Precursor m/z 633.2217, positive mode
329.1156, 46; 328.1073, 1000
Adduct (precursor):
[2M+Na]+
Which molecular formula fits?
C18H15N3O2
Formula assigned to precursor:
C36H30N6NaO4+
Which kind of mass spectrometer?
Bruker timsTOF Pro 2
Collision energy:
20/40/60 eV combined
Collision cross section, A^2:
252.9
